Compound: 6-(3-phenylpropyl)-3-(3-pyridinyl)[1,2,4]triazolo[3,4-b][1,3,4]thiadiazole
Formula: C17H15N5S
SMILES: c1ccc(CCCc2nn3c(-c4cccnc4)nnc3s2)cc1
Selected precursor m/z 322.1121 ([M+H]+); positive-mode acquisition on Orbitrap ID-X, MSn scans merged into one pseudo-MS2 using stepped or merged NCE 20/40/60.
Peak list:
| m/z | rel. int. |
|---|---|
| 51.0229 | 37 |
| 52.0181 | 2 |
| 65.0384 | 5 |
| 78.0337 | 20 |
| 91.0539 | 10 |
| 96.0443 | 3 |
| 105.0444 | 100 |
| 128.0619 | 5 |
| 129.0696 | 6 |
| 322.1120 | 89 |
